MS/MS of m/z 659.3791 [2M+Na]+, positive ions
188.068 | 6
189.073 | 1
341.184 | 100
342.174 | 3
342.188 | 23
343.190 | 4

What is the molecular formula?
C18H26N2O3
From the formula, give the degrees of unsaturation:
7
Elucidated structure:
CC(C)c1ccc(C(=O)N2CCCC(C(C)(C)C(=O)O)C2)nc1
Instrument:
Bruker timsTOF Pro 2
CE:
60 eV
Collision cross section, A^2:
258.4
